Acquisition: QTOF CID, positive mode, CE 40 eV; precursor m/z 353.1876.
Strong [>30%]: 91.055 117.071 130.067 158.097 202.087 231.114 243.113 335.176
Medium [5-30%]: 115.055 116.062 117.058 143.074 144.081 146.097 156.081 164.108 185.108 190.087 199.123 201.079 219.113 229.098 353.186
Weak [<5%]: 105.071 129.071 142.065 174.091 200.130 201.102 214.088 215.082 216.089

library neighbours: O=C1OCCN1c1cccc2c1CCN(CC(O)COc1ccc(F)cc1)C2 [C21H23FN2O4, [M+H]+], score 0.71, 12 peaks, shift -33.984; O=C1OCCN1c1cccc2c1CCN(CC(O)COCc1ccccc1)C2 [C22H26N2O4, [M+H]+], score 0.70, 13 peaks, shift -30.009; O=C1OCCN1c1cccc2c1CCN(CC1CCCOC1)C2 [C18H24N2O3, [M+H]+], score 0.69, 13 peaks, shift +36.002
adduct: [M+H]+
candidate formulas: C21H24N2O3 (+4.6 ppm), C16H25ClN6O (+7.1 ppm), C21H27ClF2 (+9.6 ppm); 46 CHNOPSFCl formulas within 10 ppm
formula: C21H24N2O3
precursor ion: C21H25N2O3+
fragments: 335.176 C21H23N2O2+; 231.114 C13H15N2O2+; 202.087 C12H12NO2+
smiles: O=C1OCCN1c1cccc2c1CCN(CC(O)Cc1ccccc1)C2
